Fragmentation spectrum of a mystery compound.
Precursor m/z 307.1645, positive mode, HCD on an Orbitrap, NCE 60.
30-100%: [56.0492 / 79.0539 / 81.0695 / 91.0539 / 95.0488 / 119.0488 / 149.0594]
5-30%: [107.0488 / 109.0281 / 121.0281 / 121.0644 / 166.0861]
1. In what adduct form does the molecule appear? [M+H]+
2. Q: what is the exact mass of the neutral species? 306.1580
3. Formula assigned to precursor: C16H23N2O4+
4. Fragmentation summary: 119.0488 C8H7O+, 95.0488 C6H7O+, 91.0539 C7H7+, 81.0695 C6H9+, 56.0492 C3H6N+
5. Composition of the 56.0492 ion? C3H6N+
6. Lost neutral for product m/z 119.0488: C8H16N2O3
7. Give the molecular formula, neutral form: C16H22N2O4
8. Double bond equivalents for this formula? 7
9. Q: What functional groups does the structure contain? alcohol; urea; benzene ring
10. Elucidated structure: O=C(NCC1COc2ccccc2O1)NC1CCC(O)CC1
